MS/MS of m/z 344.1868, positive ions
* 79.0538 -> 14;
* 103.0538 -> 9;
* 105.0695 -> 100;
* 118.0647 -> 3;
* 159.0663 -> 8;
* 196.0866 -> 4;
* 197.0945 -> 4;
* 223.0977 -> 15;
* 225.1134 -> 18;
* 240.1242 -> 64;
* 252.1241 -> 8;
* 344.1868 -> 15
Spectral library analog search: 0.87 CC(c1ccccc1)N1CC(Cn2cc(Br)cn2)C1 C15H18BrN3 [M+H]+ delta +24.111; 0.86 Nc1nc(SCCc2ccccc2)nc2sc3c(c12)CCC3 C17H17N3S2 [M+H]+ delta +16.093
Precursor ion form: [M+H]+
Provide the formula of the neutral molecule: C21H21N5
Formula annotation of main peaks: 240.1242 C13H14N5+; 225.1134 C13H13N4+; 223.0977 C13H11N4+; 105.0695 C8H9+; 79.0538 C6H7+
Resolved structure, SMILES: Cc1nnc(NCCc2ccccc2)c2nn(-c3ccccc3)c(C)c12
Instrument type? Orbitrap ID-X
Collision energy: 60% (normalized)
